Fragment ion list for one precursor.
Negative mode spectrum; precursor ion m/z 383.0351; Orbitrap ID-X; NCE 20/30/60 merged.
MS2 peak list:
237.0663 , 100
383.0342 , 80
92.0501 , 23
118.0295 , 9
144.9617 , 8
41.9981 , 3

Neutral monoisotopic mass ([M-H]-): 383.0351 + 1.0073 = 384.0424 Da
Mass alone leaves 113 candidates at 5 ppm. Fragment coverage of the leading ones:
C9H11F6N4O4P +0.4 ppm, 100%
C12H18Cl2N4O4S -0.5 ppm, 100%
C20H14Cl2N2O2 -2.2 ppm, 100%
Rather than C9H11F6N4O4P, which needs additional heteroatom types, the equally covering C20H14Cl2N2O2 is selected (-2.2 ppm, RDBE 14).
Top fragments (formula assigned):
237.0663 C14H9N2O2-, loss of C6H4Cl2
144.9617 C6H3Cl2-, loss of C14H10N2O2
118.0295 C7H4NO-, loss of C13H9Cl2NO
92.0501 C6H6N-, loss of C14H7Cl2NO2
41.9981 CNO-, loss of C19H13Cl2NO; cyanate
Conclusion: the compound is N(C(=O)c1ccc(NC(=O)c2ccc(Cl)cc2Cl)cc1)c1ccccc1, formula C20H14Cl2N2O2.
